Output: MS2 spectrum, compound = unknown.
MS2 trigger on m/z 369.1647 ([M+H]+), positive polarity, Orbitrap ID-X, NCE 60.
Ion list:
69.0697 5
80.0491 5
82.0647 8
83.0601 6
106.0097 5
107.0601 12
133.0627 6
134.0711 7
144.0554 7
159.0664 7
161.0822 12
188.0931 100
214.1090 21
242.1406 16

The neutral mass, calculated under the [M+H]+ assumption, is 369.1647 - 1.0073 = 368.1574 Da.
There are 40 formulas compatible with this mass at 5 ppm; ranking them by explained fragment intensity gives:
C16H19F3N6O +0.5 ppm, 100%
C19H18F2N6 +3.6 ppm, 98%
C14H24N8S2 +2.4 ppm, 95%
C13H20N8O5 +4.8 ppm, 95%
Since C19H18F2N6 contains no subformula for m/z 106.0097, and C16H19F3N6O yields C3H2F2NO+, the latter is preferred.
The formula C16H19F3N6O best accounts for the observed fragments, at +0.5 ppm and RDBE 9.
Diagnostic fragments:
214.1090 C11H12N5+, loss of C5H8F3NO
188.0931 C9H10N5+, loss of C7H10F3NO
161.0822 C8H9N4+, loss of C8H11F3N2O
159.0664 C8H7N4+, loss of C8H13F3N2O
144.0554 C8H6N3+, loss of C8H14F3N3O
134.0711 C7H8N3+, loss of C9H12F3N3O
107.0601 C6H7N2+, loss of C10H13F3N4O
83.0601 C4H7N2+, loss of C12H13F3N4O
82.0647 C5H8N+, loss of C11H12F3N5O
These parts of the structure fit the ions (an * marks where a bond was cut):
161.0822 *c1ccc(-c2ccnn2C)nn1
159.0664 *c1ccc(-c2ccnn2C)nn1
83.0601 *c1ccnn1C
82.0647 *C1CCN(*)CC1
Structure: n1ccc(-c2ccc(N3CCC(C(=O)NCC(F)(F)F)CC3)nn2)n1C (C16H19F3N6O).
